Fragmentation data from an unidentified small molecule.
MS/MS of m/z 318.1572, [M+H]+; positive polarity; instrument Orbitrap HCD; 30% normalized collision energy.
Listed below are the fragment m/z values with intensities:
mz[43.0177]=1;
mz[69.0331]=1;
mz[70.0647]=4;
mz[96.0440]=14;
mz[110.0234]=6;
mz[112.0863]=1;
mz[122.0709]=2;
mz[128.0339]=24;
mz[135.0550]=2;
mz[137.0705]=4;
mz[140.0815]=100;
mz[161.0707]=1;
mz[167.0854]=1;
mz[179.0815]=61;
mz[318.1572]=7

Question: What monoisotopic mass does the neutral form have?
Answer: 317.1488
Question: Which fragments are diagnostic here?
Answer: 70.0647 = pyrrolinium (proline/pyrrolidine immonium)
Question: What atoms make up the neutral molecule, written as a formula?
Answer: C15H19N5O3
Question: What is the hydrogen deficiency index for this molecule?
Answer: 9
Question: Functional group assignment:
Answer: amide, aniline nitrogen, pyrrolidine
Question: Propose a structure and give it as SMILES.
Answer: Cc1cc(C(=O)N2CCC(Oc3cncc(N(C)C)n3)C2)no1
